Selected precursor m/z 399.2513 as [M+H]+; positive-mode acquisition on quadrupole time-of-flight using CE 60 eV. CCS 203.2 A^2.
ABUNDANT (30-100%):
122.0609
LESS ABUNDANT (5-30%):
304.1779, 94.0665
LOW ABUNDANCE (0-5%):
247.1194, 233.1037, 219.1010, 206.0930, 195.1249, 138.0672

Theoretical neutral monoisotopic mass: 398.2430
What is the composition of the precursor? C21H31N6O2+
Which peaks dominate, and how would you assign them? 304.1779 C15H22N5O2+, 195.1249 C9H15N4O+, 122.0609 C7H8NO+, 94.0665 C6H8N+
Calculated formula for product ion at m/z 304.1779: C15H22N5O2+
The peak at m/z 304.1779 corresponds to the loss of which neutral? C6H9N
Give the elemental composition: C21H30N6O2
Compute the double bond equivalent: 10
What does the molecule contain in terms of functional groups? amide, tertiary amine, aniline nitrogen, piperidine, piperazine
Which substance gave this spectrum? 2-[1-(1,5-dimethyl-1H-pyrrole-2-carbonyl)piperidin-3-yl]-5-(4-methylpiperazin-1-yl)-2,3-dihydropyridazin-3-one
Tentative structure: Cc1ccc(C(=O)N2CCCC(n3ncc(N4CCN(C)CC4)cc3=O)C2)n1C
